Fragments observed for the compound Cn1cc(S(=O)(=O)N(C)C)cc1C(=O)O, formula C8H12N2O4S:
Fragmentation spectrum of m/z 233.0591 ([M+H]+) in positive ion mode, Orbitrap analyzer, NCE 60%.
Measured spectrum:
# Mass,relative abundance,annotation
42.0337,37,C2H4N+
44.0493,11,C2H6N+
46.9948,2,
51.0227,3,
53.0383,5,
61.0103,5,
62.0182,4,
68.0491,3,C4H6N+
78.0335,16,C5H4N+
79.0413,5,C5H5N+
80.0491,12,C5H6N+
96.0442,3,C5H6NO+
109.0444,5,
124.0389,3,C6H6NO2+
126.0182,4,
133.0443,3,
140.0339,100,
